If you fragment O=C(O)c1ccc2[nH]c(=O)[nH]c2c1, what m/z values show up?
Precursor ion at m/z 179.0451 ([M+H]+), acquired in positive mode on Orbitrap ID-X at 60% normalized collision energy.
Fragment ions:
{65.0382, 53%} / {80.0491, 100%} / {86.0032, 54%} / {92.0491, 42%} / {93.0569, 33%} / {105.0443, 36%} / {107.0600, 46%} / {133.0393, 19%}
